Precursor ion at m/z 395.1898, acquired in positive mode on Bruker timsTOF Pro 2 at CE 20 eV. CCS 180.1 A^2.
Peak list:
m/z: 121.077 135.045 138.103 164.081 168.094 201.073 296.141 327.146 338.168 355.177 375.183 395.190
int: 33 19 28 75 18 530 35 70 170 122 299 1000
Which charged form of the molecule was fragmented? [M+H]+
Which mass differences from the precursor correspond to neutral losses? FH (hydrogen fluoride) to 375.183
Formula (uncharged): C19H24F2N4O3
What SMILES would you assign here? CCOc1cc(CN(C)C(=O)NC2CCc3[nH]ncc3C2)ccc1OC(F)F
Chemical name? 1-{[4-(difluoromethoxy)-3-ethoxyphenyl]methyl}-1-methyl-3-(4,5,6,7-tetrahydro-1H-indazol-5-yl)urea
